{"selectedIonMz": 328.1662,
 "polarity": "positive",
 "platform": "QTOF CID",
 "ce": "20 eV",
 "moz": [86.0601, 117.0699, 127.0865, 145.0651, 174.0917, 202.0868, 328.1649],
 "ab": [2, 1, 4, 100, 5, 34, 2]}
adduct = [M+H]+
formula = C18H21N3O3
name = 2-[(2,3-dihydro-1H-inden-5-yl)formamido]-N-(3,5-dimethyl-1,2-oxazol-4-yl)-N-methylacetamide
smiles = Cc1noc(C)c1N(C)C(=O)CNC(=O)c1ccc2c(c1)CCC2
